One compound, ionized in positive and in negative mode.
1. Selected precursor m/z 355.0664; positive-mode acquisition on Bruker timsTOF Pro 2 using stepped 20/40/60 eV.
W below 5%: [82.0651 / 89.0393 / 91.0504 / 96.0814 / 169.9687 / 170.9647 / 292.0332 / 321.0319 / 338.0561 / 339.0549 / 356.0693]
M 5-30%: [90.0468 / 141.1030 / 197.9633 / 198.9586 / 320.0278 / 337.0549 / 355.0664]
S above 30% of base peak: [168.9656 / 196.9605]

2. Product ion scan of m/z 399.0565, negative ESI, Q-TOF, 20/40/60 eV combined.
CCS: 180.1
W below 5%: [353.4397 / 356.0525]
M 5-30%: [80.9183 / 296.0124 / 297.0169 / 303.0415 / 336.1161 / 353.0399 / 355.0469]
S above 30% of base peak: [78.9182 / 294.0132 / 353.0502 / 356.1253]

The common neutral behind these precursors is 354.0591 from 355.0664 as [M+H]+; 354.0583 from 399.0565 as [M+HCOO]-.
1. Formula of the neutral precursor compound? C15H19BrN2O3
2. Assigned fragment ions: from the [M+H]+ precursor, 337.0549 C15H18BrN2O2+; 320.0278 C15H15BrNO2+; 196.9605 C8H6BrO+; 168.9656 C7H6Br+; 90.0468 C7H6+
3. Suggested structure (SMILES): Cc1c(Br)cccc1C(=O)N1CCCC(O)(CC(N)=O)C1
